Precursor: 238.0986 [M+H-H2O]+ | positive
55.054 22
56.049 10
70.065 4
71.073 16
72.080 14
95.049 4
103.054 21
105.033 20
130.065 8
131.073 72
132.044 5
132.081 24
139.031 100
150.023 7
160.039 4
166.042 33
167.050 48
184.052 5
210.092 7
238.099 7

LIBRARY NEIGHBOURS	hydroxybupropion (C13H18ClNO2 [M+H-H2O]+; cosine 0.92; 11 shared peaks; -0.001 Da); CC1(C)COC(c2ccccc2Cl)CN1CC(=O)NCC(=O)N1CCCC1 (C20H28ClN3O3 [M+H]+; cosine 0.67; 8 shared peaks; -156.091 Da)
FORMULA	C13H18ClNO2
PRECURSOR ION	C13H17ClNO+
FRAGMENTS	166.042 C9H9ClN+, 139.031 C8H8Cl+, 131.073 C9H9N+
RDBE	5
CLASS	Organoheterocyclic compounds > Oxazinanes
NAME	Radafaxine
SMILES	CC1NC(C)(C)COC1(O)c1cccc(Cl)c1
INSTRUMENT	Orbitrap ID-X
COLLISION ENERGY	45% (normalized)
